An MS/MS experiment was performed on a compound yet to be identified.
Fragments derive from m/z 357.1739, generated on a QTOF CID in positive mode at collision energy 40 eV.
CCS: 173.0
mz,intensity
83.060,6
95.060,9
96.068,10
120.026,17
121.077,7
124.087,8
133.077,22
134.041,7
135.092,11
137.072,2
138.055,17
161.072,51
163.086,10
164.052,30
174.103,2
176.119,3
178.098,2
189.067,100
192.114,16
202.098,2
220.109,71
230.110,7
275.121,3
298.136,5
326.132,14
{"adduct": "[M+H]+", "formula": "C16H22F2N4O3", "smiles": "CN1C(=O)CCC(C(=O)N2CCOCC(F)(F)C2)C1c1nccn1C"}
